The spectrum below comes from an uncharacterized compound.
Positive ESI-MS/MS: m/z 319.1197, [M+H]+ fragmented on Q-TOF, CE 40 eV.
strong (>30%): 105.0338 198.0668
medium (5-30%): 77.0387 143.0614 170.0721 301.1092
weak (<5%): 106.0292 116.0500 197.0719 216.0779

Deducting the [M+H]+ adduct from the precursor gives 319.1197 - 1.0073 = 318.1124 Da.
Neutral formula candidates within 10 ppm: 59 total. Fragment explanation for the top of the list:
C15H15FN4O3 -1.2 ppm, 100%
C9H16FN8O2P +2.0 ppm, 100%
C18H14N4O2 +2.4 ppm, 100%
C16H19N2O3P -2.8 ppm, 100%
C17H19ClN2O2 -3.4 ppm, 100%
Candidate C18H14N4O2 preferred (+2.4 ppm, RDBE 14); candidates such as C15H15FN4O3 achieve the same coverage only with more heteroatom kinds.
Taking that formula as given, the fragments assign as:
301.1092 C18H13N4O+, loss of water (H2O)
198.0668 C11H8N3O+, loss of C7H7NO
170.0721 C10H8N3+, loss of C8H7NO2
105.0338 C7H5O+, loss of C11H10N4O; benzoyl
77.0387 C6H5+, loss of C12H10N4O2; phenyl
Bond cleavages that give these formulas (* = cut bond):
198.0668 *c1ccc(NC(=O)c2cccnc2)cn1
105.0338 *C(=O)c1ccccc1
77.0387 *c1ccccc1
Answer: N-(6-benzamidopyridin-3-yl)pyridine-3-carboxamide; C18H14N4O2; O=C(Nc1ccc(NC(=O)c2ccccc2)nc1)c1cccnc1
